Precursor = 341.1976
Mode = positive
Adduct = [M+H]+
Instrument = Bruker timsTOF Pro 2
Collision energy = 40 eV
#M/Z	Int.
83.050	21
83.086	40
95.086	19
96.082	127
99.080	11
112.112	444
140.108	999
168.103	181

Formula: C19H24N4O2
Groups: amide, lactam, benzene ring, pyrazole
Smiles: Cc1n[nH]c(-c2ccccc2)c1NC(=O)CN1CCCCCCC1=O
